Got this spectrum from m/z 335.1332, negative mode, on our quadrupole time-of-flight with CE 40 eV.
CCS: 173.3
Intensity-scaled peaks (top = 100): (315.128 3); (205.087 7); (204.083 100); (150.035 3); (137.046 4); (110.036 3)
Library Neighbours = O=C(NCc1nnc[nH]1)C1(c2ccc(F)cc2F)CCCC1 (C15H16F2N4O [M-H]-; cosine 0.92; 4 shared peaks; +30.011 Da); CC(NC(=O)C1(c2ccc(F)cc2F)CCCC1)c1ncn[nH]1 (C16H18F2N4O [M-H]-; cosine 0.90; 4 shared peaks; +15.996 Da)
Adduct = [M-H]-
Neutral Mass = 336.1398
Candidate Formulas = C16H18F2N4O2 (+2.1 ppm), C14H23F2N2O3P (-2.9 ppm), C12H25N4O3PS (+5.9 ppm), C19H25FS2 (+6.9 ppm); 55 CHNOPSFCl formulas within 10 ppm
Formula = C16H18F2N4O2
Fragments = 315.128 C16H16FN4O2-; 204.083 C12H11FNO-; 137.046 C5H5N4O-
Smiles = n1[nH]c(=O)[nH]c1CCNC(=O)C1(c2ccc(F)cc2F)CCCC1
Name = 1-(2,4-difluorophenyl)-N-[2-(5-oxo-4,5-dihydro-1H-1,2,4-triazol-3-yl)ethyl]cyclopentane-1-carboxamide
